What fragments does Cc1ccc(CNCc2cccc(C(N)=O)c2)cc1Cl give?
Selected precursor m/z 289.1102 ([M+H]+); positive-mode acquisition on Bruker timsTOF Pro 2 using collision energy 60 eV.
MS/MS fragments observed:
77.039 <100> (C6H5+), 78.034 <2>, 79.054 <7> (C6H7+), 102.047 <10> (C8H6+), 103.054 <75> (C8H7+), 104.062 <37> (C8H8+), 106.065 <8> (C7H8N+), 134.060 <4> (C8H8NO+), 139.031 <39> (C8H8Cl+)
